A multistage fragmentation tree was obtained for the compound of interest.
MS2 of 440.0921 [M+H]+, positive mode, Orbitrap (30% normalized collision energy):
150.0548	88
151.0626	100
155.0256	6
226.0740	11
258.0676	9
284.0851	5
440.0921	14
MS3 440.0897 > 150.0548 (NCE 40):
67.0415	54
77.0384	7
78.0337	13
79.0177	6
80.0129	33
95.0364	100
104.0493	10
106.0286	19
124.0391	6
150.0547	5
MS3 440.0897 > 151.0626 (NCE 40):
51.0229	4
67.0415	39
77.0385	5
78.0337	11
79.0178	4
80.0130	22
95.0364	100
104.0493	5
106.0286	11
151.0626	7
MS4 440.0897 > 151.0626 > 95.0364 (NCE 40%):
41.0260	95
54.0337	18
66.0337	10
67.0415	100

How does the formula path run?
C21H18N3O6S+ -(C13H10N2O4S)-> C8H8NO2+
C21H18N3O6S+ -(C13H9N2O4S)-> C8H9NO2+ -(C3H4O)-> C5H5NO+
formula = C21H17N3O6S
smiles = CN1C(=O)c2cc(S(=O)(=O)Nc3ccc4c(c3)OCCO4)ccc2Oc2cccnc21
